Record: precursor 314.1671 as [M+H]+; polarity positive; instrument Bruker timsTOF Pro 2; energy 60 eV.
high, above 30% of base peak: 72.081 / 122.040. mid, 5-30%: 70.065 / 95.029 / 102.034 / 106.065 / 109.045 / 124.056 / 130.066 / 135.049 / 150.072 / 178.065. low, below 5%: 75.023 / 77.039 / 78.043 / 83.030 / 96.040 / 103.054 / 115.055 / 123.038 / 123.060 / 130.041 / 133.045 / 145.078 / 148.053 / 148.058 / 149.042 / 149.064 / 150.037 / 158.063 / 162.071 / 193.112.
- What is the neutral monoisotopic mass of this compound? 313.1590
- Label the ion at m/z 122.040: C7H5FN+
- Which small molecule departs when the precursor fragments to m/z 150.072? C9H12N2O
- Anyone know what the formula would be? C18H20FN3O
- What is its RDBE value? 10
- Resolved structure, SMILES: CN(CCc1ccncc1)C1CCN(c2ccccc2F)C1=O
